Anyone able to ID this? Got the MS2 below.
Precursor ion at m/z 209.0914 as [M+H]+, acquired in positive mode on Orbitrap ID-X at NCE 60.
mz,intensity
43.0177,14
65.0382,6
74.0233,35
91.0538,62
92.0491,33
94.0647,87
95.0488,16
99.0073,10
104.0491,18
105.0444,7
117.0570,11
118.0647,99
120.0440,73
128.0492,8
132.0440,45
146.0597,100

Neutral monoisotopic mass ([M+H]+): 209.0914 - 1.0073 = 208.0841 Da
Got 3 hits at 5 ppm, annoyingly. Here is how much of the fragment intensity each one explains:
C5H13ClN6O +0.9 ppm, 2%
C8H14F2N2S -2.2 ppm, 17%
C10H12N2O3 -3.2 ppm, 99%
m/z 146.0597 fits C9H8NO+ from C10H12N2O3 but has no sub-formula in C8H14F2N2S.
We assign C10H12N2O3, which fits the MS/MS peaks best (-3.2 ppm; RDBE = 6).
Working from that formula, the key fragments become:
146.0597 C9H8NO+, loss of CH5NO2
132.0440 C8H6NO+, loss of C2H7NO2
120.0440 C7H6NO+, loss of C3H7NO2
118.0647 C8H8N+, loss of C2H5NO3
104.0491 C7H6N+, loss of C3H7NO3
94.0647 C6H8N+, loss of C4H5NO3
92.0491 C6H6N+, loss of C4H7NO3
91.0538 C7H7+, loss of C3H6N2O3
74.0233 C2H4NO2+, loss of C8H9NO
Anyone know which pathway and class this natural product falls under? Amino acids and Peptides / Small peptides
Taxa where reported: Homo sapiens
It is kynurenine, C10H12N2O3; SMILES string c1cccc(N)c1C(=O)CC(N)C(=O)O.
